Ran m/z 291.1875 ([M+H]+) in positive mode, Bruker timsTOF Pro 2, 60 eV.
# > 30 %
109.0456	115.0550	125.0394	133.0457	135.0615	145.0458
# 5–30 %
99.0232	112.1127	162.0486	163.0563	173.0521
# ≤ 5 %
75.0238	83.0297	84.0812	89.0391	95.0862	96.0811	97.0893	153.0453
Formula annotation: C17H23FN2O. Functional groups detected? amide; primary amine; benzene ring; piperidine; aryl fluoride. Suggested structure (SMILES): CC1CCCN(C(=O)C2CC2c2cccc(F)c2)C1CN. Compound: 1-{1-[2-(3-fluorophenyl)cyclopropanecarbonyl]-3-methylpiperidin-2-yl}methanamine.
